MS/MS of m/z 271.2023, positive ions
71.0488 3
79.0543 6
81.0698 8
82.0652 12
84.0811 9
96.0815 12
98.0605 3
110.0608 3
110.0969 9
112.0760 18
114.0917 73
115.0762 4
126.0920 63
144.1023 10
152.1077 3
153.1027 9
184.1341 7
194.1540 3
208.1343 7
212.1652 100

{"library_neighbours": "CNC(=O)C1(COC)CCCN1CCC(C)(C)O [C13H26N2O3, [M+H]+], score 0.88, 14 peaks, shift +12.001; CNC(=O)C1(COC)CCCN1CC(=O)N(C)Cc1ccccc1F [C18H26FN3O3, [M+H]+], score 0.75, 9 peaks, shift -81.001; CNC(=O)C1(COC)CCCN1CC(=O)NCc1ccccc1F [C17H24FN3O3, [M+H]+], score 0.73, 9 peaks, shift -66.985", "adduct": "[M+H]+", "neutral_mass": "270.1943", "candidate_formulas": "C14H26N2O3 (+2.5 ppm), C12H23FN6 (-6.7 ppm), C14H26F4 (-7.6 ppm), C7H23FN8O2 (+8.2 ppm)", "formula": "C14H26N2O3", "precursor_ion": "C14H27N2O3+", "fragments": "212.1652 C12H22NO2+; 126.0920 C7H12NO+; 114.0917 C6H12NO+", "smiles": "CNC(=O)C1(COC)CCCN1CCC1(O)CCC1", "instrument": "Bruker timsTOF Pro 2", "collision_energy": "40 eV", "ccs": "161.6"}
